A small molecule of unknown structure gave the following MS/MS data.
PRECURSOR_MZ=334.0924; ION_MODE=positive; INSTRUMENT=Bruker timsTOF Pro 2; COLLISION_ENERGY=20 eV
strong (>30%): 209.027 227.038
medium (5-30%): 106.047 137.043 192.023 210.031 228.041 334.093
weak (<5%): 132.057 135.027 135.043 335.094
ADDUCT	[M+H]+
FORMULA	C14H17F2NO4S
SMILES	CC(C)c1ccc(C(=O)O)cc1S(=O)(=O)N1CC(F)C(F)C1
